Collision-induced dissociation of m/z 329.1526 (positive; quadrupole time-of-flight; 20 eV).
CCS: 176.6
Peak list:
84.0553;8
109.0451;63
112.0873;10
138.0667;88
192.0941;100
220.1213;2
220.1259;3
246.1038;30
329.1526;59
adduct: [M+H]+
formula: C16H17FN6O
smiles: Cc1n[nH]c(C)c1NC(=O)Nc1ccnn1Cc1ccc(F)cc1
